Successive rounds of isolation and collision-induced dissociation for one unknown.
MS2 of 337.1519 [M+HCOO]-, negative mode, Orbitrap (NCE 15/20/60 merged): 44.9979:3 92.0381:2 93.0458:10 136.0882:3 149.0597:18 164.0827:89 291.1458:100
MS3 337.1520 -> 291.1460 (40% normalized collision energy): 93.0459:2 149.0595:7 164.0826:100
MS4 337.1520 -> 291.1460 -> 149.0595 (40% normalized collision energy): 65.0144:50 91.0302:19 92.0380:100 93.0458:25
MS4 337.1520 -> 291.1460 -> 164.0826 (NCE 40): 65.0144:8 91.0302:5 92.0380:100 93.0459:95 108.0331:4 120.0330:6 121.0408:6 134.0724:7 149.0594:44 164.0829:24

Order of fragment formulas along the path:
C15H21N4O5- -(CH2O2)-> C14H19N4O3- -(C7H12NO2)-> C7H7N3O-
C15H21N4O5- -(CH2O2)-> C14H19N4O3- -(C6H9NO2)-> C8H10N3O-
Formula	C14H20N4O3
Smiles	CN(C)C(=O)c1cc(NC(=O)NC2(C)CCOC2)ccn1
Name	N,N-dimethyl-4-{[(3-methyloxolan-3-yl)carbamoyl]amino}pyridine-2-carboxamide
